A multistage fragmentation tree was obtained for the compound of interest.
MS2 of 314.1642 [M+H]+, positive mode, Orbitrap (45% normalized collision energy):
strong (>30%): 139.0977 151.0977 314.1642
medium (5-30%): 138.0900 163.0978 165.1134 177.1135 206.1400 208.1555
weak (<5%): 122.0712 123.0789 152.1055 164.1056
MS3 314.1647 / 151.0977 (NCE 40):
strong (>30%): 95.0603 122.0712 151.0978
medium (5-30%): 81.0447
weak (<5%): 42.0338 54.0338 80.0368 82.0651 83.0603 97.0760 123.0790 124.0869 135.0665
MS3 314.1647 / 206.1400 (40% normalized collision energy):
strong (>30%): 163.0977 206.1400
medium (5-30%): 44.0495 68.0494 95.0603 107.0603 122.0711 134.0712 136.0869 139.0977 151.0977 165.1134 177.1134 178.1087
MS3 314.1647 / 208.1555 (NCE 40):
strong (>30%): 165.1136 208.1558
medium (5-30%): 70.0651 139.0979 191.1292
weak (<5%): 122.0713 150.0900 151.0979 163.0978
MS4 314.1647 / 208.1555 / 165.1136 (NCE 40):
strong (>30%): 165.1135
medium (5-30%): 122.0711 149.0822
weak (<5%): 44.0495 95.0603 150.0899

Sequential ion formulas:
C13H24N5O2S+, minus C6H13NO2S gives C7H11N4+
C13H24N5O2S+, minus C3H8O2S gives C10H16N5+
C13H24N5O2S+, minus C3H6O2S gives C10H18N5+, minus C2H5N gives C8H13N4+
formula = C13H23N5O2S
smiles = CCCS(=O)(=O)N1CCN(c2cc(N(C)C)cnn2)CC1
